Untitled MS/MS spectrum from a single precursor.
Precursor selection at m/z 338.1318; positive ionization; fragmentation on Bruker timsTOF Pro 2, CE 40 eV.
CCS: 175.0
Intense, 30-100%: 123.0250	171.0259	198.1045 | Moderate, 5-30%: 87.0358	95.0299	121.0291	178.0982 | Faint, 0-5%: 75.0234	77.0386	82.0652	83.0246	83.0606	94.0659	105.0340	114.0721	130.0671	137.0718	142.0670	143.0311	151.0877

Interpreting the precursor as [M+H]+ gives M = 338.1318 - 1.0073, i.e. 337.1245 Da.
Formula: C16H17F2N3O3, +2.2 ppm, RDBE 9 (one of 59 candidates at 10 ppm).
Explained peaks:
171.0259 C8H5F2O2+, loss of C8H13N3O
143.0311 C7H5F2O+, loss of C9H13N3O2
105.0340 C7H5O+, loss of C9H13F2N3O2; benzoyl
82.0652 C5H8N+, loss of C11H10F2N2O3
The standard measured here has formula C16H17F2N3O3 and structure Cc1noc(C2CCN(C(=O)c3ccccc3OC(F)F)CC2)n1.
